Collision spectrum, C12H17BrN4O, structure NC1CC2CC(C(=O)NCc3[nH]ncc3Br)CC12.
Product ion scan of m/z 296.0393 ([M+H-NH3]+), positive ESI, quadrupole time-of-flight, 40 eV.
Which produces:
175.984:39[C4H7BrN3+] 158.955:999[C4H4BrN2+] 138.091:51[C8H12NO+] 121.065:47[C8H9O+] 95.087:83[C7H11+] 93.071:378[C7H9+] 91.055:212[C7H7+] 77.040:242[C6H5+]
Collision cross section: 158.1
